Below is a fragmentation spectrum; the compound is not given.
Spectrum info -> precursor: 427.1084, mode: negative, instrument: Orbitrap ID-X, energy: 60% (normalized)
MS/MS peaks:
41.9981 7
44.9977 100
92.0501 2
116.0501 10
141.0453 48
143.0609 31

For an [M+HCOO]- ion, the uncharged species has mass 427.1084 - 44.9982 = 382.1102 Da.
5 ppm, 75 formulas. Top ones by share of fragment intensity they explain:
C17H12F2N8O 0.0 ppm, 100%
C19H18N4O3S +0.6 ppm, 100%
C19H15F5N2O -0.7 ppm, 100%
C27H14N2O -1.1 ppm, 100%
C22H14F4N2 +2.3 ppm, 100%
Explained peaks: C19H18N4O3S ties C27H14N2O. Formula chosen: C19H18N4O3S (+0.6 ppm, RDBE 13).
Observed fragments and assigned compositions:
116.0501 C8H6N-, loss of C12H13N3O5S
41.9981 CNO-, loss of C19H19N3O4S; cyanate
Confirmed: NC(=O)C1CCN(S(=O)(=O)c2cnn(-c3ccccc3)c2)c2ccccc21 (C19H18N4O3S).
